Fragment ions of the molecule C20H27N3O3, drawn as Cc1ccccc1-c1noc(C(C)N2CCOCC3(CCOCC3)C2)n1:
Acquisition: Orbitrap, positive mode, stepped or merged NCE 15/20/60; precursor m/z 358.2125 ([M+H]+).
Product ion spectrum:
# Product m/z | RA | annotation
70.0648 | 13 | C4H8N+
72.0804 | 8 | C4H10N+
81.0695 | 3 | C6H9+
83.0488 | 3 | C5H7O+
86.0961 | 10 | C5H12N+
100.0754 | 3 | C5H10NO+
102.0910 | 2 | C5H12NO+
198.1489 | 100 | C11H20NO2+
